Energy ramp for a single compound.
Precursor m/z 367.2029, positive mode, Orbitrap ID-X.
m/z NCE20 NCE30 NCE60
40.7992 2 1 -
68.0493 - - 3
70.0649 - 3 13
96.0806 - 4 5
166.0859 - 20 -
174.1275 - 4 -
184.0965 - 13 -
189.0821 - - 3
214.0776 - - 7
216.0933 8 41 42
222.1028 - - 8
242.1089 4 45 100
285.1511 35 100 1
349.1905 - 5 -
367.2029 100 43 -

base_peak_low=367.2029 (C20H24FN6+); base_peak_high=242.1089 (C14H13FN3+)
Adduct: [M+H]+
Fragments: 285.1511 C16H18FN4+, 242.1089 C14H13FN3+, 216.0933 C12H11FN3+, 70.0649 C4H8N+
Formula: C20H23FN6
Smiles: Cc1cnn(CCN2CCN(c3ncnc(-c4ccccc4)c3F)CC2)c1
Name: 5-fluoro-4-{4-[2-(4-methyl-1H-pyrazol-1-yl)ethyl]piperazin-1-yl}-6-phenylpyrimidine
